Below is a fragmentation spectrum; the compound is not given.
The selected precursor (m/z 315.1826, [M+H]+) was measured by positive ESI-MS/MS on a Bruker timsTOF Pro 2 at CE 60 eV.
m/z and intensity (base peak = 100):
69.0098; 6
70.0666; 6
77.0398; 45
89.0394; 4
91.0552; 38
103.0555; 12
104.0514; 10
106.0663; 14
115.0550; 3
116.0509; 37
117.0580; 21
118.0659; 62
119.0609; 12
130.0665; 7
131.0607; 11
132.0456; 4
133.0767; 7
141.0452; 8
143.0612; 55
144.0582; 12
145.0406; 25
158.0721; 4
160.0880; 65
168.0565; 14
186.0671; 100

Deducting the [M+H]+ adduct from the precursor gives 315.1826 - 1.0073 = 314.1753 Da.
Accurate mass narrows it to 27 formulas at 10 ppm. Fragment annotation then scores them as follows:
C15H27N2O3P -1.9 ppm, 73%
C8H24FN8O2P +3.0 ppm, 68%
C17H22N4O2 +3.3 ppm, 100%
C12H20F2N8 -8.2 ppm, 65%
The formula C17H22N4O2 best accounts for the observed fragments, at +3.3 ppm and RDBE 9.
How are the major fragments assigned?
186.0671 C10H8N3O+, loss of C7H15NO
168.0565 C10H6N3+, loss of C7H17NO2
160.0880 C9H10N3+, loss of C8H13NO2
158.0721 C9H8N3+, loss of C8H15NO2
143.0612 C9H7N2+, loss of C8H16N2O2
141.0452 C9H5N2+, loss of C8H18N2O2
77.0398 C6H5+, loss of C11H18N4O2; phenyl
70.0666 C4H8N+, loss of C13H15N3O2
Candidate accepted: CC(C)n1nc(-c2ccccc2)cc1NC(=O)NC1(CO)CC1, C17H22N4O2.
